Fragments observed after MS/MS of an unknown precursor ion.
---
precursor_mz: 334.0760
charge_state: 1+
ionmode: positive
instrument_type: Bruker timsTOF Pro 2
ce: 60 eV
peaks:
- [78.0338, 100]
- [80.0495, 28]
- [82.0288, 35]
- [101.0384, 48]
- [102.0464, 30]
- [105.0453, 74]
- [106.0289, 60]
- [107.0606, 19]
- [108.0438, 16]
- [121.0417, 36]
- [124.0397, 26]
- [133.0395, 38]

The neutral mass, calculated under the [M+H]+ assumption, is 334.0760 - 1.0073 = 333.0687 Da.
Accurate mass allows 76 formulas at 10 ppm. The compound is C16H13ClFN3O2 (+2.1 ppm, 11 rings plus double bonds).
Annotated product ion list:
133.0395 C7H5N2O+, loss of C9H9ClFNO
107.0606 C6H7N2+, loss of C10H7ClFNO2
105.0453 C6H5N2+, loss of C10H9ClFNO2
101.0384 C8H5+, loss of C8H9ClFN3O2
Our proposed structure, Cc1noc2ncc(C(=O)NC(C)c3ccc(F)c(Cl)c3)cc12, matches the formula C16H13ClFN3O2.
